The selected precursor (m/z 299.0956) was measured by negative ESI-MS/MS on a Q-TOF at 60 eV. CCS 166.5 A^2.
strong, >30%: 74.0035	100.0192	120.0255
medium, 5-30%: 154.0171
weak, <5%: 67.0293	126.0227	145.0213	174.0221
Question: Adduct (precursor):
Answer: [M-H]-
Question: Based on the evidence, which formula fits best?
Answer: C15H13FN4O2
Question: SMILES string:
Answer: N#Cc1cc(C(=O)NC2CC(O)C2n2cccn2)ccc1F
Question: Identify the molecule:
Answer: 3-cyano-4-fluoro-N-[(1S,2R,3R)-3-hydroxy-2-(1H-pyrazol-1-yl)cyclobutyl]benzamide
